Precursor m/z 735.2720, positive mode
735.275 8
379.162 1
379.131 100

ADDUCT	[2M+Na]+
NEUTRAL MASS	356.1406
FORMULA	C16H24N2O5S
INSTRUMENT	Bruker timsTOF Pro 2
COLLISION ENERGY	20 eV
CCS	260.8
